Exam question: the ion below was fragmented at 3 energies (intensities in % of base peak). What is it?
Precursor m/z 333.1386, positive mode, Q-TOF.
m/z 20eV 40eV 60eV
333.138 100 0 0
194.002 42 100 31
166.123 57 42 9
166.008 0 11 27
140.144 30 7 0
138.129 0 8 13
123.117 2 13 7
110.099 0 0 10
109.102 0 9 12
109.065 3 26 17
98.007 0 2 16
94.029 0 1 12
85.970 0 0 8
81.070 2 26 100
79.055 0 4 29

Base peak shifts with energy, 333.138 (C16H21N4O2S+) first, then 81.070 (C6H9+) at the top of the ramp.
Question: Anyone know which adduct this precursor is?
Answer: [M+H]+
Question: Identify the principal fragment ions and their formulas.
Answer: 194.002 C7H4N3O2S+; 166.123 C10H16NO+; 166.008 C6H4N3OS+; 140.144 C9H18N+; 138.129 C9H16N+; 123.117 C9H15+; 109.102 C8H13+; 109.065 C7H9O+
Question: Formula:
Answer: C16H20N4O2S
Question: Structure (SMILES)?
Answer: CC1CN(C(=O)Nc2nnc(-c3ccco3)s2)C2CCCCC12
